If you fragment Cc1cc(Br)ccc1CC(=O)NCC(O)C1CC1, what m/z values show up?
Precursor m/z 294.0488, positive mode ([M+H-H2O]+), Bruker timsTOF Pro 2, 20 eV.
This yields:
| m/z | rel. int. |
|---|---|
| 67.0544 | 92 |
| 84.0808 | 999 |
| 182.9808 | 268 |
| 294.0491 | 447 |
CCS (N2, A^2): 162.0
